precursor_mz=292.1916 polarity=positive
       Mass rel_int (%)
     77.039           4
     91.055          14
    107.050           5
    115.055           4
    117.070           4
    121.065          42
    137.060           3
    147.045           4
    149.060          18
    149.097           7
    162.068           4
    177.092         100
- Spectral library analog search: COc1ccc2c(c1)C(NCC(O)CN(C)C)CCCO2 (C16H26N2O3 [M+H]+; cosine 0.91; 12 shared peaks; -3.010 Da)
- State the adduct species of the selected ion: [M+H]+
- Exact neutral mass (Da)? 291.1834
- Possible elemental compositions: C10H25N7OS (+0.7 ppm), C14H26FNO4 (-0.9 ppm), C17H25NO3 (+3.0 ppm), C12H26ClN5O (+6.0 ppm), C10H22FN7O2 (+8.3 ppm); 10 CHNOPSFCl formulas within 10 ppm
- From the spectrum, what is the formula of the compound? C17H25NO3
- Exercise: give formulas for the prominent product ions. 177.092 C11H13O2+; 162.068 C10H10O2+; 149.097 C10H13O+; 149.060 C9H9O2+; 121.065 C8H9O+; 117.070 C9H9+; 107.050 C7H7O+; 91.055 C7H7+
- Candidate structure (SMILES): COc1ccc2c(c1)C(NC1CCC(O)CC1)CCCO2
- Instrument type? Bruker timsTOF Pro 2
- Collision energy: stepped 20/40/60 eV
- CCS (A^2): 172.4
